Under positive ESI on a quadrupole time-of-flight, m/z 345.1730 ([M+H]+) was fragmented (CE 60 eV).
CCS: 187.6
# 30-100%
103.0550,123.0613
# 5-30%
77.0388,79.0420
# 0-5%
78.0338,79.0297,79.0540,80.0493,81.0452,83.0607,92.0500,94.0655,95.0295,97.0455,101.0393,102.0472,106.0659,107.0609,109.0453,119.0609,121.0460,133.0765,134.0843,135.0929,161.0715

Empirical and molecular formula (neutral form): C18H21FN4O2
Molecular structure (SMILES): c1(F)cccc(C(C)N2CCN(c3ccc(C(=O)OC)nn3)CC2)c1
